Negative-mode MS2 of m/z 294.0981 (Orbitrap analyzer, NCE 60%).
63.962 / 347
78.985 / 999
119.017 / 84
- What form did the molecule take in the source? [M-H]-
- Elemental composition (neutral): C12H19F2NO3S
- Give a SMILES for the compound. CS(=O)(=O)C1(CNC(=O)C2CCCC(F)(F)C2)CC1
